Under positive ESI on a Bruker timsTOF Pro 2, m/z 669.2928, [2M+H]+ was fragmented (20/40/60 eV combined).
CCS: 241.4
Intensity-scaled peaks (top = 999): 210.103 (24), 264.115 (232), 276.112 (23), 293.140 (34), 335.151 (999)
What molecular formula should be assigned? C19H18N4O2. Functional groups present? amide, benzene ring, imidazole. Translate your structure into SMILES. CC(=O)N1CC(C(=O)Nc2cccc(-c3nc4ccccc4[nH]3)c2)C1. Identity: 1-acetyl-N-[3-(1H-1,3-benzodiazol-2-yl)phenyl]azetidine-3-carboxamide.
